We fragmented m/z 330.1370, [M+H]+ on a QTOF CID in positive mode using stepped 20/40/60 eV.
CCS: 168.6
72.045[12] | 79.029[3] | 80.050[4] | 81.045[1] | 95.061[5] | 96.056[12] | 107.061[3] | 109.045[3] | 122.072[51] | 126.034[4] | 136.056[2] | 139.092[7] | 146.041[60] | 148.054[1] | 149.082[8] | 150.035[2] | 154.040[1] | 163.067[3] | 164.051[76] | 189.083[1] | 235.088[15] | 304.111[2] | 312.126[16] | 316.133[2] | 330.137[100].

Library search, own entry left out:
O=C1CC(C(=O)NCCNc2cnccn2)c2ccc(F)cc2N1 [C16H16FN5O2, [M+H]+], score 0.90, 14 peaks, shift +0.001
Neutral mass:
329.1288
Identify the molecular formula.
C16H16FN5O2
Structure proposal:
O=C1CC(C(=O)NCCNc2ncccn2)c2ccc(F)cc2N1
